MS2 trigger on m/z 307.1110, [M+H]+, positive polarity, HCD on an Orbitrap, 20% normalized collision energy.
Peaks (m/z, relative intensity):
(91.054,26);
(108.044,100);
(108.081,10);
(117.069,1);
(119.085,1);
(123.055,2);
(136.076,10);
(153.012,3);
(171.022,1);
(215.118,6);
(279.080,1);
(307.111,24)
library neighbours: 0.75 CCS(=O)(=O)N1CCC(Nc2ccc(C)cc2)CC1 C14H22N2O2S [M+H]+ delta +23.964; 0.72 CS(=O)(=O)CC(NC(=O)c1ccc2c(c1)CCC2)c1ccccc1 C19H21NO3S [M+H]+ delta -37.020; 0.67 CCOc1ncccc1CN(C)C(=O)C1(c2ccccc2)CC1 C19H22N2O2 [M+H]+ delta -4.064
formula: C15H18N2O3S
diagnostic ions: 91.054 = benzyl/tropylium
smiles: CCOc1ncccc1CNS(=O)(=O)Cc1ccccc1
name: N-[(2-ETHOXYPYRIDIN-3-YL)METHYL]-1-PHENYLMETHANESULFONAMIDE
